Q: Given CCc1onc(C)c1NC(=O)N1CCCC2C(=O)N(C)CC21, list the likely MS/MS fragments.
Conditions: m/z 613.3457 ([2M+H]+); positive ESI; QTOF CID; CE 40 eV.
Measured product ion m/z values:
124.0722 = 4
151.0871 = 2
153.0678 = 3
153.0995 = 3
153.1031 = 19
155.1172 = 10
180.1130 = 3
181.0983 = 100
307.1784 = 35
